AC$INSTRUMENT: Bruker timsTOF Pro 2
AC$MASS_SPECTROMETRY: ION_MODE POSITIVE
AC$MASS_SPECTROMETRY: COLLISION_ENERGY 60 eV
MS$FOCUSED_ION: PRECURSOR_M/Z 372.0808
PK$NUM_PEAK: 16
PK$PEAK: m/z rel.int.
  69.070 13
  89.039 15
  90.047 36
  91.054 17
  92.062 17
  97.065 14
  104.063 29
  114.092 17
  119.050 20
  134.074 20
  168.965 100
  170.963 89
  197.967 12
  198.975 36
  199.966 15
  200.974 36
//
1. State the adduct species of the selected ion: [M+H]+
2. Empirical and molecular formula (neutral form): C16H22BrNO4
3. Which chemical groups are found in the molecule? carboxylic acid; amide; methoxy; benzene ring; aryl bromide
4. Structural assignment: C(CC(=O)O)C(C)(C)NC(=O)CCc1cc(Br)ccc1OC
